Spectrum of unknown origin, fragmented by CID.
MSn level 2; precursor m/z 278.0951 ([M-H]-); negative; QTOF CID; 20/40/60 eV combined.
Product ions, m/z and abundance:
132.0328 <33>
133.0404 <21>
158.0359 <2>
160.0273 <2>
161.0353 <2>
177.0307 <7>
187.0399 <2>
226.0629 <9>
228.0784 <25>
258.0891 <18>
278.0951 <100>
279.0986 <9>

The [M-H]- assignment implies a neutral mass of 278.0951 + 1.0073 = 279.1024 Da.
Note: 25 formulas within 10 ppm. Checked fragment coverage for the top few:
C13H14FN3O3 +1.6 ppm, 93%
C11H19FNO4P -4.3 ppm, 90%
C9H18F4NO2P +4.5 ppm, 93%
C7H15FN7O2P +5.3 ppm, 93%
Tie-break: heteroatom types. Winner C13H14FN3O3 (+1.6 ppm, RDBE 8); runner-up C9H18F4NO2P needs more element kinds.
Which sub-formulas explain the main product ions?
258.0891 C13H12N3O3-, loss of hydrogen fluoride (FH)
228.0784 C12H10N3O2-, loss of CH3FO
133.0404 C7H5N2O-, loss of C6H8FNO2
132.0328 C7H4N2O-, loss of C6H9FNO2
Fragment-to-structure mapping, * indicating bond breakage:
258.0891 *C1CC(CO)N(C(=O)c2ccc3[nH]c(=O)[nH]c3c2)C1
228.0784 *C1CC(*)N(C(=O)c2ccc3[nH]c(=O)[nH]c3c2)C1
133.0404 *c1ccc2[nH]c(=O)[nH]c2c1
132.0328 *c1ccc2[nH]c(=O)[nH]c2c1
Best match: O=C(c1ccc2[nH]c(=O)[nH]c2c1)N1CC(F)CC1CO [C13H14FN3O3]
